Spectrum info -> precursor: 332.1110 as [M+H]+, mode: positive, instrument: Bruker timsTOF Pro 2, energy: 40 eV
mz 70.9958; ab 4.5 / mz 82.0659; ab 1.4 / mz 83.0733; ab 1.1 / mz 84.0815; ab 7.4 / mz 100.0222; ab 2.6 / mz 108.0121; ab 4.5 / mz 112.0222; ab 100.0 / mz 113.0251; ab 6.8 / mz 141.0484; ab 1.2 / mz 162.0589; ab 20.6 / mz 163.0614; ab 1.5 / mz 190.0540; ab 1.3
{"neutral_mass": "331.1024", "formula": "C13H21N3O3S2", "rdbe": "5", "smiles": "O=S(C)(=O)N1CCC(C(=O)N(C)Cc2cnc(C)s2)CC1", "name": "1-methanesulfonyl-N-methyl-N-[(2-methyl-1,3-thiazol-5-yl)methyl]piperidine-4-carboxamide"}
